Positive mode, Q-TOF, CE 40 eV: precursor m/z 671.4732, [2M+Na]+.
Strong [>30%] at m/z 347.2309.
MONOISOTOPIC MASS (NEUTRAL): 324.2413
Formula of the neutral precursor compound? C18H32N2O3
Total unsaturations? 4
